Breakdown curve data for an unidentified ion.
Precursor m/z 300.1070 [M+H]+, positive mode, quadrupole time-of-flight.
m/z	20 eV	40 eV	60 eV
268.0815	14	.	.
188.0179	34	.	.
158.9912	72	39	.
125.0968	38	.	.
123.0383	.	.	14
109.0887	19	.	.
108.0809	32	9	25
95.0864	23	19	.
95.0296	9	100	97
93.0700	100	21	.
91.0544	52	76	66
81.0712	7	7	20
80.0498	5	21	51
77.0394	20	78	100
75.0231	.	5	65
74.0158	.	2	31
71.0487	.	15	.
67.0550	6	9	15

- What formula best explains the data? C14H18FNO3S
- Any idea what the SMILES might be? O=S(=O)(NC1CC(OC)C12CCC2)c1ccccc1F
